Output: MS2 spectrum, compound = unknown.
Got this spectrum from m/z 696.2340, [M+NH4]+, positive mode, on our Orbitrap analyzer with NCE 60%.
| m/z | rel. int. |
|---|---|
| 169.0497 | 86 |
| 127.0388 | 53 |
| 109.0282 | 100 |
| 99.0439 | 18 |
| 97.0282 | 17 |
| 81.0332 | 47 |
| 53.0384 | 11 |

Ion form [M+NH4]+; neutral M computed as 696.2340 - 18.0338 = 678.2002.
637 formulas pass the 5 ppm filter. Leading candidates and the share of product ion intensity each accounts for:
C41H30N2O8 -0.1 ppm, 100%
C26H34N10O8S2 -0.1 ppm, 100%
C37H26F4N6O3 -0.1 ppm, 100%
C33H31F5N2O8 +0.2 ppm, 100%
C28H38O19 -0.8 ppm, 100%
Coverage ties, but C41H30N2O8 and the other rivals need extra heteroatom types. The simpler C28H38O19 is right (-0.8 ppm; RDBE 10).
Key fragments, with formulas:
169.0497 C8H9O4+, loss of C20H33NO15
127.0388 C6H7O3+, loss of C22H35NO16
109.0282 C6H5O2+, loss of C22H37NO17
99.0439 C5H7O2+, loss of C23H35NO17
97.0282 C5H5O2+, loss of C23H37NO17
81.0332 C5H5O+, loss of C23H37NO18
53.0384 C4H5+, loss of C24H37NO19
npclassifier: Carbohydrates > Saccharides > Disaccharides
The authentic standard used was Sucrose octaacetate, C28H38O19, SMILES CC(=O)OCC1OC(OC2(COC(C)=O)OC(COC(C)=O)C(OC(C)=O)C2OC(C)=O)C(OC(C)=O)C(OC(C)=O)C1OC(C)=O.
Stereochemical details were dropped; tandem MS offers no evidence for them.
